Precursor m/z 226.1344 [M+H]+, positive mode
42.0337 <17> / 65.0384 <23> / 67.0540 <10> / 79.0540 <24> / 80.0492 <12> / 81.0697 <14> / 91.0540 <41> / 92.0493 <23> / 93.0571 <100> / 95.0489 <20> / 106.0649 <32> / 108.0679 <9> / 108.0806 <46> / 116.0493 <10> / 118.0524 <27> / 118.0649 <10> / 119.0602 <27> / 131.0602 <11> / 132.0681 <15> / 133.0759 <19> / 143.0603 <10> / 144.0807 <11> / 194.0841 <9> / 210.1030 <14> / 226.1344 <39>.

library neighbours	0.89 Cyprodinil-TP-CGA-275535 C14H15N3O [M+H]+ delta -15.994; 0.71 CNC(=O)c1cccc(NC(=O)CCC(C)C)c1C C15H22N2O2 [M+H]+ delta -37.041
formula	C14H15N3
precursor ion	C14H16N3+
fragments	119.0602 C7H7N2+, 118.0524 C7H6N2+, 93.0571 C6H7N+, 92.0493 C6H6N+, 79.0540 C6H7+
rdbe	9
class	Aniline and substituted anilines
smiles	Cc1cc(C2CC2)nc(Nc2ccccc2)n1
name	Cyprodinil
instrument	Orbitrap ID-X
collision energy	NCE 60
